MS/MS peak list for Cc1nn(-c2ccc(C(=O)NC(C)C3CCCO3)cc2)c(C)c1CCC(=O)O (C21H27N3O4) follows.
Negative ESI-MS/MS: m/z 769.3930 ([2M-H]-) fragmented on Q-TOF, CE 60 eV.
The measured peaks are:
384.193 / 100, 340.202 / 20, 199.124 / 6, 283.144 / 5, 324.171 / 4, 366.182 / 2, 242.130 / 2.
CCS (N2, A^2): 271.5
